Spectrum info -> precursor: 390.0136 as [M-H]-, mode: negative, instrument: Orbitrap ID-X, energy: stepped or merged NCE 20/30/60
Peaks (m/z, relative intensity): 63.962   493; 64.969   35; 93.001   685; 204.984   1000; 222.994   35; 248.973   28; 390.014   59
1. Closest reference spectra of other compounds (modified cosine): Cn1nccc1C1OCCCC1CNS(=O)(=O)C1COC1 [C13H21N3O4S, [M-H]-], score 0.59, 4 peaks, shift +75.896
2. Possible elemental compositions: C9H15ClF4NO7P (-0.5 ppm), C14H12ClF2N3O4S (+0.9 ppm), C13H10ClF3N5O2P (-1.0 ppm), C10H11F2NO13 (+2.6 ppm), C17H11ClF5NS (-3.1 ppm); 103 CHNOPSFCl formulas within 5 ppm
3. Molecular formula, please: C14H12ClF2N3O4S
4. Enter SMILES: CCS(=O)(=O)c1ncc(Cl)c(C(=O)Nc2ccc(OC(F)F)cc2)n1
